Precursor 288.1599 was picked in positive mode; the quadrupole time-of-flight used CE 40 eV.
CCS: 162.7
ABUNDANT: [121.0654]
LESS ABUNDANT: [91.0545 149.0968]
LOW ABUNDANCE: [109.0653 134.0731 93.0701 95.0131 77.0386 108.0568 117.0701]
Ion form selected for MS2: [M+H]+
Based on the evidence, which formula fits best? C17H21NO3
Please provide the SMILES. CCN(C(=O)c1ccoc1)C(C)Cc1ccc(OC)cc1
